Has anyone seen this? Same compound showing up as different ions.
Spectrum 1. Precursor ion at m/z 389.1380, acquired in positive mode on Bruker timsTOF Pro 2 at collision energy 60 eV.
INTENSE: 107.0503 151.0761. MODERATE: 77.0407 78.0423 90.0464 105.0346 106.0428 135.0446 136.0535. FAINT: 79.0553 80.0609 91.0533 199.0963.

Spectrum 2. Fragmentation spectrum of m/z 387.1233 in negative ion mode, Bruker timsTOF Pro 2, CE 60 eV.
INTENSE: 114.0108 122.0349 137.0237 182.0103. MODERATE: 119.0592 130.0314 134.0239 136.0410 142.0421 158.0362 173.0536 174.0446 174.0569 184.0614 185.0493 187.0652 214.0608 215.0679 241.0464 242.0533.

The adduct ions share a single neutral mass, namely 388.1307 from 389.1380 as [M+H]+, 388.1306 from 387.1233 as [M-H]-.
Question: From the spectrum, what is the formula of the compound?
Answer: C19H21ClN4O3
Question: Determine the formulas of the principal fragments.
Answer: from the [M-H]- precursor, 122.0349 C5H4N3O-, 114.0108 C5H5ClN-
Question: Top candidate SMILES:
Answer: COc1ccc(Cn2ncc(C)c2NC(=O)c2cc(Cl)cn2C)cc1OC
